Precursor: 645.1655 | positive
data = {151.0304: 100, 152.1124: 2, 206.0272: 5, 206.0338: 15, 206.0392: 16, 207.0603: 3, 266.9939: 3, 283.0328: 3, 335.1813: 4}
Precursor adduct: [2M+Na]+
Formula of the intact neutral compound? C12H17N5OS2
Main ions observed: 151.0304 C5H8N2NaS+
2D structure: CN(Cc1cscn1)C(=O)Nc1nnc(C(C)(C)C)s1
Instrument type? Bruker timsTOF Pro 2
Energy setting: 60 eV
Collision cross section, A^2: 248.6
